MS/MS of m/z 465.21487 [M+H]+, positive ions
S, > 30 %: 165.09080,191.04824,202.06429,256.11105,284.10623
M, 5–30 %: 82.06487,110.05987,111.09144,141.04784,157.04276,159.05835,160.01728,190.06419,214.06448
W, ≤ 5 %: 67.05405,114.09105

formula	C22H32N4O5S
fragments	284.10623 C12H18N3O3S+; 256.11105 C11H18N3O2S+; 202.06429 C7H12N3O2S+; 191.04824 C6H11N2O3S+; 165.09080 C10H13O2+
smiles	COc1ccc(CCNC(=O)C2CCN(S(=O)(=O)c3cn(C(C)C)cn3)CC2)cc1OC
name	N-[2-(3,4-DIMETHOXYPHENYL)ETHYL]-1-{[1-(PROPAN-2-YL)-1H-IMIDAZOL-4-YL]SULFONYL}PIPERIDINE-4-CARBOXAMIDE
instrument	Orbitrap ID-X
collision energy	NCE 45
